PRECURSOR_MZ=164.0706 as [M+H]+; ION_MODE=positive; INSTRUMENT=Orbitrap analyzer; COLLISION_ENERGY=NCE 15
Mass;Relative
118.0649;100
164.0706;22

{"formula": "C9H9NO2", "neutral_losses": "CH2O2 (formic acid (or H2O + CO)) to 118.0649", "name": "Indoline-3-carboxylic acid", "smiles": "O=C(O)C1CNc2ccccc21"}
